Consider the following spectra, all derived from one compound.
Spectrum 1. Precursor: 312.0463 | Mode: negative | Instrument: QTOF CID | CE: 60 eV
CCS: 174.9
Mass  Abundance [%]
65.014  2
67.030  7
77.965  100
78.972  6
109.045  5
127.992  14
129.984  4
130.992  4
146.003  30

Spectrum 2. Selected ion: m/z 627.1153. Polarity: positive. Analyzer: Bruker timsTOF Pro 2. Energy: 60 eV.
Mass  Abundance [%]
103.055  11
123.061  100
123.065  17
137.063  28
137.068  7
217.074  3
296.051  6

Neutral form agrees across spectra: 313.0536 from 312.0463 as [M-H]-; 313.0540 from 627.1153 as [2M+H]+.
Question: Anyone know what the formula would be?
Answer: C12H12FN3O4S
Question: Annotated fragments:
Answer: from the [M-H]- precursor, 146.003 C3H4N3O2S-, 127.992 C3H2N3OS-, 78.972 HNO2S-, 77.965 NO2S-, 67.030 C3H3N2-
Question: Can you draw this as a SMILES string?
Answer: O=S(=O)(NCCc1ccccc1F)c1[nH]ncc1C(=O)O
